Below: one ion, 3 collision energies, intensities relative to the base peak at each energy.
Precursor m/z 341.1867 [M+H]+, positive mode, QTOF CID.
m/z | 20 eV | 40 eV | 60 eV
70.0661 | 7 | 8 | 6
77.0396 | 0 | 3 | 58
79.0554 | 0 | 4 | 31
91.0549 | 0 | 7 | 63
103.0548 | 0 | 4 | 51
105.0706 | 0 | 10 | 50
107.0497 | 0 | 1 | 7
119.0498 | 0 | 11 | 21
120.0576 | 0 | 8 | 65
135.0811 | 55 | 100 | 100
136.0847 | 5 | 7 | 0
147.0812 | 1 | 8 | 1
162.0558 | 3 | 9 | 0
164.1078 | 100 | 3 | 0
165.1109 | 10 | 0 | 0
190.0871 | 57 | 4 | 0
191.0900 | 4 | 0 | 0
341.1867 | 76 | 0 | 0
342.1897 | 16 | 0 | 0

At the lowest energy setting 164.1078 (C10H14NO+) is the base peak; at the highest, 135.0811 (C9H11O+) is.
FRAGMENTS: 190.0871 C11H12NO2+, 164.1078 C10H14NO+, 135.0811 C9H11O+, 120.0576 C8H8O+, 119.0498 C8H7O+, 105.0706 C8H9+, 103.0548 C8H7+, 91.0549 C7H7+
FORMULA: C20H24N2O3
SMILES: COc1cc(CNC(=O)N2CCC(Oc3ccccc3)C2)ccc1C
